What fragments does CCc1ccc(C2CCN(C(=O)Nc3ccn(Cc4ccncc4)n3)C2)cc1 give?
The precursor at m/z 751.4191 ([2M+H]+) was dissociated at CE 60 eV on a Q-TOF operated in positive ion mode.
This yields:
m/z            intensidade    atribuição
376.2137       97             C22H26N5O+
358.2048       4              C22H24N5+
230.1026       3              C11H12N5O+
202.1223       4              C13H16NO+
201.0781       100            C10H9N4O+
176.1432       86             C12H18N+
175.0992       3              C9H11N4+
159.1156       17             C12H15+
131.0879       4
122.0356       3              C5H4N3O+
117.0694       9              C9H9+
115.0524       2              C9H7+
CCS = 281.1
